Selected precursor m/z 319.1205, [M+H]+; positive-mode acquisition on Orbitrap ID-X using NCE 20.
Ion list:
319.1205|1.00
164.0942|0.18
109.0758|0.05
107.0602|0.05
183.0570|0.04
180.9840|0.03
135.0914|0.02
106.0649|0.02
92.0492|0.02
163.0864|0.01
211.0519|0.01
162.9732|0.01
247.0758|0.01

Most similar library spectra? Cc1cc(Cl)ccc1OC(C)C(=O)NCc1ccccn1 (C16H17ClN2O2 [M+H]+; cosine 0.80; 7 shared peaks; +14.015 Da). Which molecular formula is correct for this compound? C17H19ClN2O2. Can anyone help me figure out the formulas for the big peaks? 183.0570 C10H12ClO+, 164.0942 C9H12N2O+, 109.0758 C6H9N2+, 107.0602 C6H7N2+. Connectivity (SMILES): Cc1cc(OC(C)C(=O)NCc2cccnc2)cc(C)c1Cl.
